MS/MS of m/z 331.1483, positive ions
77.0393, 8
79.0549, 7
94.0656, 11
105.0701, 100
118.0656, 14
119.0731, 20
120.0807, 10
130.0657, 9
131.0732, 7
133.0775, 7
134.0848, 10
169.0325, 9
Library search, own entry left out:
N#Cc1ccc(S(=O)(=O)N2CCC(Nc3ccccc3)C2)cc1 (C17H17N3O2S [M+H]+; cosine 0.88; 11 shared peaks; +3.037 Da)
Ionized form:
[M+H]+
If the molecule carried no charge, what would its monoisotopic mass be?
330.1402
Which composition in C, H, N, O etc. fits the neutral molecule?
C18H22N2O2S
Peak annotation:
134.0848 C8H10N2+; 119.0731 C8H9N+; 118.0656 C8H8N+; 105.0701 C8H9+; 94.0656 C6H8N+
Which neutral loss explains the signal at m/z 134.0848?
C10H13O2S
Any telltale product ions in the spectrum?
77.0393 = phenyl
Resolved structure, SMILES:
c1cccc(NC2CCN(S(=O)(=O)c3ccc(C)c(C)c3)C2)c1
MS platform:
Bruker timsTOF Pro 2
Which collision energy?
40 eV
CCS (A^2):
179.1
